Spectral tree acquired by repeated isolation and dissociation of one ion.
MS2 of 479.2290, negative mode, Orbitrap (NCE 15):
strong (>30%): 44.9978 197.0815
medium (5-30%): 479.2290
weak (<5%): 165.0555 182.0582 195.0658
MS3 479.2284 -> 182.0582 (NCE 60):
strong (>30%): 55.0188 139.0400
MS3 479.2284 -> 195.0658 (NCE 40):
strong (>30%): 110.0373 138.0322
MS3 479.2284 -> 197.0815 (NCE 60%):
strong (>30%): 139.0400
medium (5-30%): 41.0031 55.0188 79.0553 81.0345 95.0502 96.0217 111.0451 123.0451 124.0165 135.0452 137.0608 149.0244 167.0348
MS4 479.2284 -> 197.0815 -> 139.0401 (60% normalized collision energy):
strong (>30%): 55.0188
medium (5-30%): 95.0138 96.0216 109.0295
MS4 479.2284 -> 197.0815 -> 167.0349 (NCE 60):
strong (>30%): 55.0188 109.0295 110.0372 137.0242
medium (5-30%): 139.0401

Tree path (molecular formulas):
C25H35O9- -(C16H25O5)-> C9H10O4-
C25H35O9- -(C15H24O5)-> C10H11O4-
C25H35O9- -(C15H22O5)-> C10H13O4- -(C3H6O)-> C7H7O3-
C25H35O9- -(C15H22O5)-> C10H13O4- -(C2H6)-> C8H7O4-
- Adduct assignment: [M+HCOO]-
- Provide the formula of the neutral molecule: C24H34O7
- Identify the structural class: Fatty Acyls / Fatty alcohols
- Predicted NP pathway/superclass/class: Polyketides > Linear polyketides
- Proposed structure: COc1c(C)c(C(C)(O)C(O)C(C)=CC(C)=CC2(C)OC(C)C3(C)OC23)oc(=O)c1C
- Identity: Verrucosidinol
- In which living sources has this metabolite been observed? Penicillium aurantiogriseum
